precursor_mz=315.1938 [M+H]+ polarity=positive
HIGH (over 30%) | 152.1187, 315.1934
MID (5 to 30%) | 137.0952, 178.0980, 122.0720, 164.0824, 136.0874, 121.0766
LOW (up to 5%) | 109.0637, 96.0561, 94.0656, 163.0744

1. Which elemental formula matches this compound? C16H22N6O
2. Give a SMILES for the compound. CC(C)(C)c1ccc(NC(=O)NC2CCc3[nH]ncc3C2)nn1
3. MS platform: Bruker timsTOF Pro 2
4. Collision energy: stepped 20/40/60 eV
5. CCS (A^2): 187.1
